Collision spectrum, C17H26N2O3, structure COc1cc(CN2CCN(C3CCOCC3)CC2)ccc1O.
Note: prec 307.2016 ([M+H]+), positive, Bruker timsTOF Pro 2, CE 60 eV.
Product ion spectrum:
M/Z RA ion
77.0397 4 C6H5+
91.0546 3 C7H7+
94.0419 69 C6H6O+
122.0369 89 C7H6O2+
137.0605 100 C8H9O2+
CCS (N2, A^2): 181.2
